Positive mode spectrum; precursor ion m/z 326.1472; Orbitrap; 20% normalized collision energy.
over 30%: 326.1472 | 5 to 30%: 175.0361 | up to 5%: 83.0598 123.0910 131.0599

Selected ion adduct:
[M+H]+
MolecularFormula:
C16H18F3N3O
Functional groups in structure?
tertiary amine, benzene ring, imidazole, trifluoromethyl
Structure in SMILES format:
Cc1nccn1CC1CN(Cc2ccc(OC(F)(F)F)cc2)C1
